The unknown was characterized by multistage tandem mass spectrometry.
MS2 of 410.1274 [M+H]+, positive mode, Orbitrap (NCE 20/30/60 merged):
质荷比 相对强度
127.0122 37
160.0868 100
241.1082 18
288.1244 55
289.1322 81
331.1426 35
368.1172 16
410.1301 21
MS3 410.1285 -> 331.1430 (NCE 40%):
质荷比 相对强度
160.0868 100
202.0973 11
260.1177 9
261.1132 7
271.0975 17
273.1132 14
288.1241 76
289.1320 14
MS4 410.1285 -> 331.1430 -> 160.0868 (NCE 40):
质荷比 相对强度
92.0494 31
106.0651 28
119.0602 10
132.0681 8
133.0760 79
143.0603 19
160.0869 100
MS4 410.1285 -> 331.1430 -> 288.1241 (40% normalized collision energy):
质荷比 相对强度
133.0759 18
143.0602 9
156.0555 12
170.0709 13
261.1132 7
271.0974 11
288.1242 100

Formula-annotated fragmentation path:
C20H20N5O3S+ -(CH3O2S)-> C19H17N5O+ -(C10H7N2O)-> C9H10N3+
C20H20N5O3S+ -(CH3O2S)-> C19H17N5O+ -(C2H3O)-> C17H14N5+
{"formula": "C20H19N5O3S", "smiles": "CC(=O)N1N=C(c2ccccc2NS(C)(=O)=O)CC1c1cccc2nccnc12"}
